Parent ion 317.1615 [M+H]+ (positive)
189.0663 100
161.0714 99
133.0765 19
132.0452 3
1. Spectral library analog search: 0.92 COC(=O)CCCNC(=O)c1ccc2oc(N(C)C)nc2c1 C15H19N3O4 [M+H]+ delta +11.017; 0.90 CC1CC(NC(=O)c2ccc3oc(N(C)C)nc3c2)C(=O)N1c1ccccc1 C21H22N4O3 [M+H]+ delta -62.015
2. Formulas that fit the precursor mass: C16H20N4O3 (+2.2 ppm), C10H25ClN4O5 (+9.1 ppm), C14H19F3N4O (+9.9 ppm); 36 CHNOPSFCl formulas within 10 ppm
3. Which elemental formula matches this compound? C16H20N4O3
4. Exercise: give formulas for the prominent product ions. 189.0663 C10H9N2O2+; 161.0714 C9H9N2O+; 133.0765 C8H9N2+
5. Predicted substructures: amide; lactam; benzene ring
6. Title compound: 2-(dimethylamino)-N-[2-(5-oxopyrrolidin-2-yl)ethyl]-1,3-benzoxazole-5-carboxamide
7. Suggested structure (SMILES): CN(C)c1nc2cc(C(=O)NCCC3CCC(=O)N3)ccc2o1
8. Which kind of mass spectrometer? Bruker timsTOF Pro 2
9. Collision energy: 40 eV
10. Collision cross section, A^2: 170.6
